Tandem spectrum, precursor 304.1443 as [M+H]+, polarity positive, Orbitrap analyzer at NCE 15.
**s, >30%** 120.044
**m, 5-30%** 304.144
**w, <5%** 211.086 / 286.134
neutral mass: 303.1372
candidate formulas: C11H18F5N3O (+0.1 ppm), C19H17N3O (-0.5 ppm), C9H15F2N9O (+0.9 ppm), C11H19ClFN7 (-1.4 ppm), C9H23F2N5S2 (+2.4 ppm); 14 CHNOPSFCl formulas within 5 ppm
formula: C19H17N3O
fragments: 120.044 C7H6NO+
groups: amide, aniline nitrogen, benzene ring
smiles: c1(NC(=O)c2ccccc2N)ccc(Nc2ccccc2)cc1
